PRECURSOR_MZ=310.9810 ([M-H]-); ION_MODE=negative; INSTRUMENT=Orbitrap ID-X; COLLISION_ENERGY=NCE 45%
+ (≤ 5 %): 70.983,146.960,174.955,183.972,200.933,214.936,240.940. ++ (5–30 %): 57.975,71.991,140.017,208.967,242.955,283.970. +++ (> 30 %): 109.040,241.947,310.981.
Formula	C13H10Cl2N2OS
Smiles	O=C(Nc1nc(-c2ccc(Cl)c(Cl)c2)cs1)C1CC1
